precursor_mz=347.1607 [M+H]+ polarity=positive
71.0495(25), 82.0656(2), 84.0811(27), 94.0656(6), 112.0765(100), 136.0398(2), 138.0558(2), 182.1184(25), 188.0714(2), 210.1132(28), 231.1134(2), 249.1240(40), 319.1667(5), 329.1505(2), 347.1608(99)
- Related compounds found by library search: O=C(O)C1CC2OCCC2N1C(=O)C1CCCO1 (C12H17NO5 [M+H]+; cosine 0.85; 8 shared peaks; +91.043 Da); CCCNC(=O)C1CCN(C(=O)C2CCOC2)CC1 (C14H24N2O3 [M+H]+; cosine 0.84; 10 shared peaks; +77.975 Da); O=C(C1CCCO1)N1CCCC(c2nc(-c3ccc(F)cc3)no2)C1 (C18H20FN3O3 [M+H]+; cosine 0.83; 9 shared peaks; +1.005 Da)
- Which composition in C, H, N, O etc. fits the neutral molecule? C18H22N2O5
- Main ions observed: 249.1240 C13H17N2O3+, 210.1132 C11H16NO3+, 182.1184 C10H16NO2+, 112.0765 C6H10NO+, 84.0811 C5H10N+
- Elucidated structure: O=C(Nc1ccc2c(c1)OCO2)C1CCN(C(=O)C2CCCO2)CC1
- Instrument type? Bruker timsTOF Pro 2
- Collision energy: stepped 20/40/60 eV
- CCS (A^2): 185.3
